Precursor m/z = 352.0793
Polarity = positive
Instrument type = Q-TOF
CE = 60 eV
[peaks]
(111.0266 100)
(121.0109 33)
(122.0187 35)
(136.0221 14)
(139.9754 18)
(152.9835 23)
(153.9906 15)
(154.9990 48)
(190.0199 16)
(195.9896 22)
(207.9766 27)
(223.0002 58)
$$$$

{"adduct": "[M+H]+", "formula": "C15H17N3O3S2", "smiles": "Cc1ccc(-c2csc(NC(=O)C(=O)NCC3CCCO3)n2)s1"}
